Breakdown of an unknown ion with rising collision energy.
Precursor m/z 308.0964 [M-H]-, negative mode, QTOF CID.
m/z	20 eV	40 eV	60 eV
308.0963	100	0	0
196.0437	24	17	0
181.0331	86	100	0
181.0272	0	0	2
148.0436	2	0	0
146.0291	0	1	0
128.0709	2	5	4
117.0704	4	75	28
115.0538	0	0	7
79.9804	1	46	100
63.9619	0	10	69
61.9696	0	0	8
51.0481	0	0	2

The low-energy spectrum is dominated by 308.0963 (C15H18NO4S-), the high-energy spectrum by 79.9804 (H2NO2S-).
1. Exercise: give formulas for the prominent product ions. 196.0437 C9H10NO2S-, 181.0331 C9H9O2S-, 117.0704 C9H9-, 79.9804 H2NO2S-, 63.9619 O2S-
2. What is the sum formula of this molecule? C15H19NO4S
3. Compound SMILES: O=C(O)C(CC1CC1)NS(=O)(=O)C1CC1c1ccccc1
